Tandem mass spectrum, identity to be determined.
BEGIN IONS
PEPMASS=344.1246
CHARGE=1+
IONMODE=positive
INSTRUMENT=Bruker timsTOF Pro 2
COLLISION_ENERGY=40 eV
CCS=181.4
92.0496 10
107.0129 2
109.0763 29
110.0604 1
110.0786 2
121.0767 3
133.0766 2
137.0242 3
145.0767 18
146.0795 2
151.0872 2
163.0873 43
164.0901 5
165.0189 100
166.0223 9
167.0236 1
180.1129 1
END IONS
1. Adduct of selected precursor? [M+H]+
2. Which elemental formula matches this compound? C17H17N3O5
3. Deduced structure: Cc1cccc(NC(=O)CCNC(=O)c2cc3c(cc2O)OCO3)n1
